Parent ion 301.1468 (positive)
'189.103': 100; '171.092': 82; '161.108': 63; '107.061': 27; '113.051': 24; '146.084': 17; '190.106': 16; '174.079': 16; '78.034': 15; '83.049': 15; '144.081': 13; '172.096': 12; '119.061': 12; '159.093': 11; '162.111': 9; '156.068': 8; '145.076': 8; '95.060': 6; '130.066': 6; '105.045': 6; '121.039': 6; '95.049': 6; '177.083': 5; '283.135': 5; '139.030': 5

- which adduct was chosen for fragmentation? [M+H]+
- Neutral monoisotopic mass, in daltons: 300.1386
- Empirical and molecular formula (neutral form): C16H17FN4O
- Any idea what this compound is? (3S,4S)-N-(3-fluoropyridin-4-yl)-4-methyl-1-(pyridin-2-yl)pyrrolidine-3-carboxamide
- Give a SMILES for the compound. n1ccc(NC(=O)C2CN(c3ccccn3)CC2C)c(F)c1
- Which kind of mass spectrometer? Bruker timsTOF Pro 2
- Which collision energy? 40 eV
- CCS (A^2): 173.2
